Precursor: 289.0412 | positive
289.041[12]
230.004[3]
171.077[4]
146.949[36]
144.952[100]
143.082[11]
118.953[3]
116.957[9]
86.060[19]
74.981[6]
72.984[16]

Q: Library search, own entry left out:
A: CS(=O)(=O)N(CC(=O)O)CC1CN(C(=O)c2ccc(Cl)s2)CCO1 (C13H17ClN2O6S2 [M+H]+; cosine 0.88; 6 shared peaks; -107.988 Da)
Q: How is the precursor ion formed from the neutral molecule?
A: [M+H]+
Q: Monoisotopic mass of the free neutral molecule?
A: 288.0335
Q: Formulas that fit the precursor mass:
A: C11H13ClN2O3S (+1.3 ppm), C7H14FN2O5PS (-2.0 ppm), C8H14ClFN2O4S (-2.6 ppm); 59 CHNOPSFCl formulas within 10 ppm
Q: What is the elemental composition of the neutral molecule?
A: C11H13ClN2O3S
Q: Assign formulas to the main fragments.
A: 171.077 C7H11N2O3+; 144.952 C5H2ClOS+; 143.082 C6H11N2O2+; 116.957 C4H2ClS+; 86.060 C4H8NO+
Q: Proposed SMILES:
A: c1cc(C(=O)N2CCOC(C(=O)NC)C2)sc1Cl
Q: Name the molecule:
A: 4-(5-chlorothiophene-2-carbonyl)-N-methylmorpholine-2-carboxamide
Q: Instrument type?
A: Bruker timsTOF Pro 2
Q: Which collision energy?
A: 20/40/60 eV combined
Q: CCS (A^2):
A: 157.4
